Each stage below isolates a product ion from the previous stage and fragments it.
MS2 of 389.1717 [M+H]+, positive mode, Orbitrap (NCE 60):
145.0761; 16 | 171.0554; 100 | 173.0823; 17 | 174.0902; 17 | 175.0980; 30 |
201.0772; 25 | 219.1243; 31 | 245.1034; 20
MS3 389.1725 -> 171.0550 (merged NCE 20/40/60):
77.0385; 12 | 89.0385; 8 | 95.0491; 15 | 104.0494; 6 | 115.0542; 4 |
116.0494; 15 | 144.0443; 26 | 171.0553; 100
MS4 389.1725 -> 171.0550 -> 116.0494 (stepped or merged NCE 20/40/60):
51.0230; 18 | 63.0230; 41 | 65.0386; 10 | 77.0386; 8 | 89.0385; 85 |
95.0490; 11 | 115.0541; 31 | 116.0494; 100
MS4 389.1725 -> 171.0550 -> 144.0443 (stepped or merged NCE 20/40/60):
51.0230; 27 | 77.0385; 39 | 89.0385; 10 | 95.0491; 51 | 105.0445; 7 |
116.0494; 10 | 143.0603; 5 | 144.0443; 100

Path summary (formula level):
C21H21N6O2+ -(C11H14N4O)-> C10H7N2O+ -(C2HNO)-> C8H6N+
C21H21N6O2+ -(C11H14N4O)-> C10H7N2O+ -(CHN)-> C9H6NO+
{"formula": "C21H20N6O2", "name": "N-[2-(morpholin-4-yl)-1H-1,3-benzodiazol-5-yl]-3-phenyl-1H-pyrazole-4-carboxamide", "smiles": "O=C(Nc1ccc2nc(N3CCOCC3)[nH]c2c1)c1cn[nH]c1-c1ccccc1"}
